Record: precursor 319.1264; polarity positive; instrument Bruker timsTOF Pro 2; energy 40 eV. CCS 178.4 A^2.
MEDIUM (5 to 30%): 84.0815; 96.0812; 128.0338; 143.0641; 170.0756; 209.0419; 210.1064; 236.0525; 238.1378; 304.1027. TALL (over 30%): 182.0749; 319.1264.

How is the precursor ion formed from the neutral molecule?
[M+H]+
Top-ranked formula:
C12H22N4O2S2
Record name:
[1-(3-tert-butyl-1,2,4-thiadiazol-5-yl)piperidin-4-yl]methanesulfonamide
Best-matching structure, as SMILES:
CC(C)(C)c1nsc(N2CCC(CS(N)(=O)=O)CC2)n1
